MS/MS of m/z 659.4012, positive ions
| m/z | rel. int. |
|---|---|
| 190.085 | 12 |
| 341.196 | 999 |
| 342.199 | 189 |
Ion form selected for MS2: [2M+Na]+
What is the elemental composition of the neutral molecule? C17H26N4O2
Give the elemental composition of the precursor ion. C34H52N8NaO4+
Identify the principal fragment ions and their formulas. 341.196 C17H26N4NaO2+
Anyone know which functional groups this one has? amide, pyridine, piperidine
Common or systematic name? N-[2-(dimethylamino)pyridin-3-yl]-N-methyl-1-propanoylpiperidine-3-carboxamide
Any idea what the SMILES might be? C1CCN(C(=O)CC)CC1C(=O)N(C)c1cccnc1N(C)C
Which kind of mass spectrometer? Bruker timsTOF Pro 2
Which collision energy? 40 eV
CCS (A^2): 256.4
